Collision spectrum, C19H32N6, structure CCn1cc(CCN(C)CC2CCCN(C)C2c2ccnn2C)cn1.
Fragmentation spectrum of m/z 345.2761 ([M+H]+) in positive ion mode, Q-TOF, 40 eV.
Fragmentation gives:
95.061 <0.10> [C5H7N2+]
122.061 <0.02>
123.092 <1.00> [C7H11N2+]
137.108 <0.03> [C8H13N2+]
166.135 <0.11> [C9H16N3+]
